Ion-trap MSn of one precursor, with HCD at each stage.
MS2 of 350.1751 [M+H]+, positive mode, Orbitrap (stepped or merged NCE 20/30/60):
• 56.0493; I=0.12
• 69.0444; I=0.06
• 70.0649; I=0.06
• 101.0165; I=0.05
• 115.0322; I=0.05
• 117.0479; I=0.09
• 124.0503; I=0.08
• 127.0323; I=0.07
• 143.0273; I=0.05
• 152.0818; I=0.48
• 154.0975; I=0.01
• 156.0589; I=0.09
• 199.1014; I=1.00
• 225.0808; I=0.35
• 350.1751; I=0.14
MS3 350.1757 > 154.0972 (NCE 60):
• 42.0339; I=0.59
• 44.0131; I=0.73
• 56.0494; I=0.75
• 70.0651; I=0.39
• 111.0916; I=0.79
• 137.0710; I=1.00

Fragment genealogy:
C15H24N7OS+ -(C8H12N4S)-> C7H12N3O+
1. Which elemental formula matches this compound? C15H23N7OS
2. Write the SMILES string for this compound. CCc1nsc(N2CCN(C(=O)Nc3cn(C)nc3CC)CC2)n1
